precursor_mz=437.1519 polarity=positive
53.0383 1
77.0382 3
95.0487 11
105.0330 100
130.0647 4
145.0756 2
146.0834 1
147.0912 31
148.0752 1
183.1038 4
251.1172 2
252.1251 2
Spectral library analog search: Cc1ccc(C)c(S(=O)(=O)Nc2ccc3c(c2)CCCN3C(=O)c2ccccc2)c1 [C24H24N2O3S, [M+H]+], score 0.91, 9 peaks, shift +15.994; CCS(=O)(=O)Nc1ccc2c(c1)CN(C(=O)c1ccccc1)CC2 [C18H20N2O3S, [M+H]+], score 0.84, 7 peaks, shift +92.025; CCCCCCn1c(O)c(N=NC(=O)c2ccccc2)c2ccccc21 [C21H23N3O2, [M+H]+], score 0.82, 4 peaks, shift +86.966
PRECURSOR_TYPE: [M+H]+
Neutral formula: C24H24N2O4S
Neutral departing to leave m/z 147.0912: C15H14O4S
Any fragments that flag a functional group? 105.0330 = benzoyl; 77.0382 = phenyl
Functional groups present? amide, aniline nitrogen, sulfonamide, benzene ring
SMILES: O=C(c1ccccc1)N1CCCc2cc(NS(=O)(=O)CCOc3ccccc3)ccc21
Instrument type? Orbitrap ID-X
Collision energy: NCE 60
